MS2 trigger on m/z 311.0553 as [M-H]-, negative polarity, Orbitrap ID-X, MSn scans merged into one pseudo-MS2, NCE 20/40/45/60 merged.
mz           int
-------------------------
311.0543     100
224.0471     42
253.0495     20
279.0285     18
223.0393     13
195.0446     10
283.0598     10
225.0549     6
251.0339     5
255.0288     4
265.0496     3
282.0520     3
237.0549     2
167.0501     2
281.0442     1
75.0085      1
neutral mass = 312.0634
candidate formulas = C12H19Cl2FN2S (-1.4 ppm), C17H12O6 (-2.6 ppm), C15H12ClF3N2 (-4.9 ppm); 39 CHNOPSFCl formulas within 5 ppm
formula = C17H12O6
np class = Polyketides > Polycyclic aromatic polyketides > Anthraquinones and anthrones
smiles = COC(=O)c1c(O)cc2c(c1C)C(=O)c1c(O)cccc1C2=O
name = aloesaponarin I
